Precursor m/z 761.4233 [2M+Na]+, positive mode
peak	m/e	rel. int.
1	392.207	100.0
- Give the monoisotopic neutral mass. 369.2165
- Anyone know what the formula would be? C20H27N5O2
- Fragment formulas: 392.207 C20H27N5NaO2+
- Instrument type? Bruker timsTOF Pro 2
- CE: stepped 20/40/60 eV
- CCS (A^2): 280.6
